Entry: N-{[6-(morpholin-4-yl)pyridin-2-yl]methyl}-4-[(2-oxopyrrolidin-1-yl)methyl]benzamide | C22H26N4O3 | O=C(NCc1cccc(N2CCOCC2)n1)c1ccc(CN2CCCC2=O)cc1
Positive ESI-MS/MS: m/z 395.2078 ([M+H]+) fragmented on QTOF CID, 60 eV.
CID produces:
m/z  Abund
89.039  402
91.055  237
98.061  90
105.034  135
106.066  82
132.078  91
174.092  621
202.087  999
Ion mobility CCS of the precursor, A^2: 204.4
